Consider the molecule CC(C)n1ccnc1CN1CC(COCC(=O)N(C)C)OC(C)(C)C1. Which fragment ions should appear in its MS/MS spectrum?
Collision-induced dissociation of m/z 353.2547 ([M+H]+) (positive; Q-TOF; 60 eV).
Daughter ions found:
mzs: [140.108,123.093,109.066,98.097,96.082,86.061,84.082,82.066,81.046]
intensities: [815,125,22,175,43,67,44,182,999]
ion: ["C8H14NO+","C7H11N2+","C7H9O+","C6H12N+","C6H10N+","C4H8NO+","C5H10N+","C5H8N+","C4H5N2+"]
